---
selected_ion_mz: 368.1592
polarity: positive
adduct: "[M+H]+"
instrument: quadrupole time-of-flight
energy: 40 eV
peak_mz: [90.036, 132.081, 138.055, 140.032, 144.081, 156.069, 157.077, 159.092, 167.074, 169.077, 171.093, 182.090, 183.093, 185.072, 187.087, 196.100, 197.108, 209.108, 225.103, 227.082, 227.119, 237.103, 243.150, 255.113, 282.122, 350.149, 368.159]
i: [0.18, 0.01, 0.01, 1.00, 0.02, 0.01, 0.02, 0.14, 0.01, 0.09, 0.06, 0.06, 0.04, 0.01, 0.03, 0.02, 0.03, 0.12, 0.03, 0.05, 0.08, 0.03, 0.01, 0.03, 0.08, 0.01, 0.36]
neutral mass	367.1508
precursor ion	C18H21F3N3O2+
fragments	282.122 C14H15F3N3+; 255.113 C15H15N2O2+; 227.082 C13H11N2O2+; 159.092 C10H11N2+; 140.032 C4H5F3NO+
formula	C18H20F3N3O2
rdbe	9
groups	amide; benzene ring; pyrazole; trifluoromethyl
smiles	Cc1ccccc1-n1nccc1C1OCCC1C(=O)N(C)CC(F)(F)F
